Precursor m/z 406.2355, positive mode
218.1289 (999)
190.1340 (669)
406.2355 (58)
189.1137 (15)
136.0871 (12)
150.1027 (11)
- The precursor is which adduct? [M+H]+
- Possible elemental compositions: C22H27N7O (+1.3 ppm), C27H29F2N (+3.5 ppm), C16H29F2N7O3 (-4.4 ppm); 32 CHNOPSFCl formulas within 5 ppm
- Which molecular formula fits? C22H27N7O
- Which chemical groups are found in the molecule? amide; benzene ring; piperidine; pyrimidine
- Translate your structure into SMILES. C1CCN(c2nc(C)cc(C)n2)CC1C(=O)Nc1n[nH]c(CCc2ccccc2)n1
- MS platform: Orbitrap ID-X
- CE: NCE 30%
